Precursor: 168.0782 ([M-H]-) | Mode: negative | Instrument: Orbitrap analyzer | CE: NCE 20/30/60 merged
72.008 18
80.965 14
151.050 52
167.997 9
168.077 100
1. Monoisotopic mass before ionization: 169.0851
2. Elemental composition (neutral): C7H11N3O2
3. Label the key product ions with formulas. 72.008 C2H2NO2-
